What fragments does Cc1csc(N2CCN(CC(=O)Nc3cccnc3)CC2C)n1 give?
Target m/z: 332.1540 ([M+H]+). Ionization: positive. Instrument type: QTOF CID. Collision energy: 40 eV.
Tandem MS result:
**+ (0-5%)** 84.0821; 94.0654; 111.0924; 112.0763; 121.0753; 139.0330; 167.0638; 195.0826; 205.1090
**++ (5-30%)** 95.0603; 96.0813; 107.0606; 114.0379; 115.0327; 153.0489; 181.0790; 198.1071; 210.1067
**+++ (30-100%)** 141.0485; 155.0638
CCS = 180.1
